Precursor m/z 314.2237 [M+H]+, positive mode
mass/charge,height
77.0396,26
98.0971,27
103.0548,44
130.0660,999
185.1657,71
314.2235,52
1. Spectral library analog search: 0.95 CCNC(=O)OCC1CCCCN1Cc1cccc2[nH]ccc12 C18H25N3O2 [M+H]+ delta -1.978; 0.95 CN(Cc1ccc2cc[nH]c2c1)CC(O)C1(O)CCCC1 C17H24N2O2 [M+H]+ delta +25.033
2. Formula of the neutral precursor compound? C19H27N3O
3. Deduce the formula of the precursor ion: C19H28N3O+
4. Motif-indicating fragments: 77.0396 = phenyl
5. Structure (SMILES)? c1cc(CNC2CCN(CC3CCOC3)CC2)c2cc[nH]c2c1
6. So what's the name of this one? N-[(1H-indol-4-yl)methyl]-1-[(oxolan-3-yl)methyl]piperidin-4-amine
7. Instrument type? Bruker timsTOF Pro 2
8. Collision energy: stepped 20/40/60 eV
9. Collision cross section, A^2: 173.4
